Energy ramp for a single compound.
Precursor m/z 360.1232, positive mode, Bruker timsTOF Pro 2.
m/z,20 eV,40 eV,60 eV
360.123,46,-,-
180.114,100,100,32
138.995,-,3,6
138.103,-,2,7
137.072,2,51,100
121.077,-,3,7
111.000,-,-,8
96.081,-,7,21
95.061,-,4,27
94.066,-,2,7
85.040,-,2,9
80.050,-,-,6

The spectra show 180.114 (C9H14N3O+) as the strongest signal at low energy, with 137.072 (C7H9N2O+) taking its place at high energy.
Q: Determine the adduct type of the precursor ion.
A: [M+H]+
Q: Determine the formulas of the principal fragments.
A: 180.114 C9H14N3O+, 137.072 C7H9N2O+, 96.081 C6H10N+, 95.061 C5H7N2+
Q: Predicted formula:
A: C17H18ClN5O2
Q: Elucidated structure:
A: Clc1cccc(-c2nc(CN3CCC(c4noc(C)n4)CC3)no2)c1
Q: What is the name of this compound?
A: 1-{[5-(3-chlorophenyl)-1,2,4-oxadiazol-3-yl]methyl}-4-(5-methyl-1,2,4-oxadiazol-3-yl)piperidine
